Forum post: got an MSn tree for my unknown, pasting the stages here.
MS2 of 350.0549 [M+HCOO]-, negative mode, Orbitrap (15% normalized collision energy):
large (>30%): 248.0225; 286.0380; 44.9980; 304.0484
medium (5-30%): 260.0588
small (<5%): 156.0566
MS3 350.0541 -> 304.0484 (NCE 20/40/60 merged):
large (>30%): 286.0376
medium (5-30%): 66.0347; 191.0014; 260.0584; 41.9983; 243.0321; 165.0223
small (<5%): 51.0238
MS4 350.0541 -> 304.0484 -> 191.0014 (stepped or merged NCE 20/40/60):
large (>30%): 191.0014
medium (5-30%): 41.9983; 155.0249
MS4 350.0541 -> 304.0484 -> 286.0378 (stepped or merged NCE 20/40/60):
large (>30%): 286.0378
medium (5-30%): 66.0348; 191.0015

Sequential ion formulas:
C15H13ClN3O5- -(CH2O2)-> C14H11ClN3O3- -(C5H7NO2)-> C9H4ClN2O-
C15H13ClN3O5- -(CH2O2)-> C14H11ClN3O3- -(H2O)-> C14H9ClN3O2-
{"formula": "C14H12ClN3O3", "class": "Organoheterocyclic compounds > Azolidines > Imidazolidines", "smiles": "Cc1c(N2C(=O)C3C(O)CCN3C2=O)ccc(C#N)c1Cl"}
